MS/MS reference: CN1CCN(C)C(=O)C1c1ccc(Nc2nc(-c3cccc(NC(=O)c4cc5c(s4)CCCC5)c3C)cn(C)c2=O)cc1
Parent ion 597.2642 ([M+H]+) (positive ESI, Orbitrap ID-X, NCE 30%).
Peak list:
99.092 4 C5H11N2+
127.086 100 C6H11N2O+
165.037 6 C9H9OS+
